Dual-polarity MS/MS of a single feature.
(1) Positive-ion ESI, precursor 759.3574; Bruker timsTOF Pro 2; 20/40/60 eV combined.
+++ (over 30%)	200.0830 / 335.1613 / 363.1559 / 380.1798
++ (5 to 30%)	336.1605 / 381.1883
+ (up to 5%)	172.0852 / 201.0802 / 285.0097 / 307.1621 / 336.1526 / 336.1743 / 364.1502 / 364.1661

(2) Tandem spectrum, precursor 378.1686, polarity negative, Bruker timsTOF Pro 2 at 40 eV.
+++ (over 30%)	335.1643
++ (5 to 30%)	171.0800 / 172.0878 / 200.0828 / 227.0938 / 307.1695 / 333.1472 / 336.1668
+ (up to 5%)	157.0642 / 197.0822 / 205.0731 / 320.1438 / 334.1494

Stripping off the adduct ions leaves 379.1751 from 759.3574 as [2M+H]+; 379.1759 from 378.1686 as [M-H]-.
What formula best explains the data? C19H21N7O2
Which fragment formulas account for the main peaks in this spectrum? from the [M-H]- precursor, 335.1643 C18H19N6O-, 333.1472 C18H17N6O-, 307.1695 C17H19N6-, 227.0938 C12H11N4O-, 172.0878 C10H10N3-
Molecular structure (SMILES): CCc1nc(-c2ccc(C(=O)N3CCc4c(cnn4C)C3C(N)=O)cc2)n[nH]1
